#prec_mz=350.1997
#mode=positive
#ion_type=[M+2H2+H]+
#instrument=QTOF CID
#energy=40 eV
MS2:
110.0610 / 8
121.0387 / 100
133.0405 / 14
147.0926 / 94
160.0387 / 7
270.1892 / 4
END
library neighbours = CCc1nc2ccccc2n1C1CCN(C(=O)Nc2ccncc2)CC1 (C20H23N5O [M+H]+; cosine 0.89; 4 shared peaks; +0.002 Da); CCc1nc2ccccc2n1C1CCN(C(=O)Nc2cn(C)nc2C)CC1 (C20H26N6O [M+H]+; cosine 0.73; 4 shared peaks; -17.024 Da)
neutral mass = 345.1623
formula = C17H23N5OS
fragments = 133.0405 C7H5N2O+; 121.0387 C6H5N2O+; 110.0610 C6H8NO+
rdbe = 9
groups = tertiary amine; urea; pyridine; pyrrolidine; thiazole
smiles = Cc1ncsc1CN(C)CC1CCN(C(=O)Nc2cccnc2)C1
